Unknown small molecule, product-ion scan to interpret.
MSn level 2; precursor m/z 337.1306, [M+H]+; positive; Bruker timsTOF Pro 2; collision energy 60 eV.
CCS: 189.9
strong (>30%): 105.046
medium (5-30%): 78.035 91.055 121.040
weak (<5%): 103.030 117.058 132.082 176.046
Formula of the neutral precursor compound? C18H16N4O3
Enter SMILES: CN1C(=O)COC(c2nc(-c3ccncc3)no2)C1c1ccccc1
State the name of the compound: 4-methyl-5-phenyl-6-[3-(pyridin-4-yl)-1,2,4-oxadiazol-5-yl]morpholin-3-one
